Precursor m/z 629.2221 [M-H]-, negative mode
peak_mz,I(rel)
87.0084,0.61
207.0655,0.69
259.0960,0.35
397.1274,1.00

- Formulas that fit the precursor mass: C27H46ClF2N2O4PS2 (+0.1 ppm), C28H36FN8O4PS (-1.3 ppm), C32H38O13 (-3.0 ppm); 429 CHNOPSFCl formulas within 5 ppm
- Formula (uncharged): C32H38O13
- Which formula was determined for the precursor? C32H37O13-
- Fragmentation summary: 397.1274 C22H21O7-; 207.0655 C11H11O4-; 87.0084 C3H3O3-
- What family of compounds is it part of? Lipids and lipid-like molecules > Prenol lipids > Terpene glycosides
- To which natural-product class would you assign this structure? Terpenoids / Monoterpenoids / Secoiridoid monoterpenoids
- Tentative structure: CC=C1C(OC2OC(CO)C(O)C(O)C2O)OC=C(C(=O)OCCc2ccc(O)cc2)C1CC(=O)OCCc1ccc(O)cc1
- Reported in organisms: Fraxinus ornus, Fraxinus griffithii, Fraxinus formosana
- Which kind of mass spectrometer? Orbitrap ID-X
- Collision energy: NCE 30
